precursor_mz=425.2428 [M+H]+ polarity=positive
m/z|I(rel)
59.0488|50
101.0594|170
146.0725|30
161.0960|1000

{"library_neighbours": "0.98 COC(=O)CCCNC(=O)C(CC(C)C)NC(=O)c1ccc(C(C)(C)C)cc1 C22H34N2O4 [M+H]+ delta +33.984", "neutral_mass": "424.2362", "formula": "C25H32N2O4", "precursor_ion": "C25H33N2O4+", "smiles": "COC(=O)CCCNC(=O)C(Cc1ccccc1)NC(=O)c1ccc(C(C)(C)C)cc1", "instrument": "Orbitrap ID-X", "collision_energy": "60% (normalized)"}
